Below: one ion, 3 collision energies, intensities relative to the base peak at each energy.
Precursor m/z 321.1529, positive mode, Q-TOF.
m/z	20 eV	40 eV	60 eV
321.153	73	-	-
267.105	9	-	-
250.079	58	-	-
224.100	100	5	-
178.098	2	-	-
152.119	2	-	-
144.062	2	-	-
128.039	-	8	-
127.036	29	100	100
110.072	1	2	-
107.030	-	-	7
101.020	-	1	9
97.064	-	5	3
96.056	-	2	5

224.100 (C11H12F2N3+) dominates at low energy and 127.036 (C7H5F2+) at high energy.
{"adduct": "[M+H]+", "fragments": "250.079 C12H10F2N3O+; 224.100 C11H12F2N3+; 127.036 C7H5F2+", "formula": "C16H18F2N4O", "smiles": "Cc1cnn(Cc2cc(F)ccc2F)c1NC(=O)NCC1CC1"}
